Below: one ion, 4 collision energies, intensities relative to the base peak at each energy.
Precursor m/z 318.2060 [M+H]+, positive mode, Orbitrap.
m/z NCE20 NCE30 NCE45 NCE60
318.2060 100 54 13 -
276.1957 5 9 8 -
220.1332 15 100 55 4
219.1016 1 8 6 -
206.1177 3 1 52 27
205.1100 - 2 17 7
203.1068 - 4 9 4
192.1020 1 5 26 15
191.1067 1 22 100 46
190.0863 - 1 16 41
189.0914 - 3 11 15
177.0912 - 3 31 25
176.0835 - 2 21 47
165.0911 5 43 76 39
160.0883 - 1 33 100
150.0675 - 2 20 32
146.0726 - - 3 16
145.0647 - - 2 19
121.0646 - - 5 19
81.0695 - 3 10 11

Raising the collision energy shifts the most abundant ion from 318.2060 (C19H28NO3+) to 160.0883 (C11H12O+).
Q: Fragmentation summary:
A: 220.1332 C13H18NO2+; 206.1177 C12H16NO2+; 205.1100 C12H15NO2+; 192.1020 C11H14NO2+; 191.1067 C12H15O2+; 190.0863 C11H12NO2+; 189.0914 C12H13O2+; 177.0912 C11H13O2+
Q: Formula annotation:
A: C19H27NO3
Q: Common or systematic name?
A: Tetrabenazine
Q: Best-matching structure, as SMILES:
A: COc1cc2c(cc1OC)C1CC(=O)C(CC(C)C)CN1CC2
